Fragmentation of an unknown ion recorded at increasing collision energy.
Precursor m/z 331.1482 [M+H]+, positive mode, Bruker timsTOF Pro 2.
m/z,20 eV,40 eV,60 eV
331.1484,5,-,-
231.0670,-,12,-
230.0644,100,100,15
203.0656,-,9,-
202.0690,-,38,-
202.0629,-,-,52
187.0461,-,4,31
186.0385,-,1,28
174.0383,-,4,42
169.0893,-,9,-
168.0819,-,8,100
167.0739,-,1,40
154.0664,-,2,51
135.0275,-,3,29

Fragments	230.0644 C13H12NOS+, 202.0690 C12H12NS+, 187.0461 C11H9NS+, 186.0385 C11H8NS+, 174.0383 C10H8NS+, 135.0275 C8H7S+
Formula	C18H22N2O2S
Smiles	O=C(c1c(-n2cccc2)sc2c1CCCC2)N1CCC(O)CC1
